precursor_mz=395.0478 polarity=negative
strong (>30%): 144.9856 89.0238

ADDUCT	[M+Cl]-
NEUTRAL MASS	360.0789
CANDIDATE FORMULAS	C13H12F4N6S (+1.0 ppm), C17H14ClFN4O2 (-1.5 ppm), C11H19Cl2F5N2O (-2.9 ppm); 65 CHNOPSFCl formulas within 5 ppm
FORMULA	C17H14ClFN4O2
SMILES	O=C(COc1ccc(F)cc1Cl)NCc1ccc(-n2ccnc2)nc1
INSTRUMENT	Orbitrap ID-X
COLLISION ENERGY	NCE 60%
